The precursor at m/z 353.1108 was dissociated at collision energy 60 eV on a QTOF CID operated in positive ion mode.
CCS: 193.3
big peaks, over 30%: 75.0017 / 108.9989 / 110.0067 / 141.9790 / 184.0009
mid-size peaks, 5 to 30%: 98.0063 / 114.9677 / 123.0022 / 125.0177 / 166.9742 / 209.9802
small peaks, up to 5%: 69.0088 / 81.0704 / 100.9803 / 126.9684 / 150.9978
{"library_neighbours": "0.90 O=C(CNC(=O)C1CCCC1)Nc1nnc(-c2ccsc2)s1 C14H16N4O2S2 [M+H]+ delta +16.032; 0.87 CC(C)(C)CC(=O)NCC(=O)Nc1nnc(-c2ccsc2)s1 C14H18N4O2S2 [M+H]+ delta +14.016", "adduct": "[M+H]+", "neutral_mass": "352.1028", "candidate_formulas": "C10H15F3N8OS (-1.8 ppm), C15H20N4O2S2 (+2.1 ppm), C15H14F6N2O (+7.1 ppm), C11H16N10S2 (+9.8 ppm); 106 CHNOPSFCl formulas within 10 ppm", "formula": "C15H20N4O2S2", "rdbe": "8", "smiles": "CCOC1CC(CCNC(=O)Nc2nnc(-c3ccsc3)s2)C1"}
